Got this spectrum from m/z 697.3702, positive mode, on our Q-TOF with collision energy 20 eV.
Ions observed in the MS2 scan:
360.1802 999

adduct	[2M+Na]+
formula	C19H23N5O
fragments	360.1802 C19H23N5NaO+
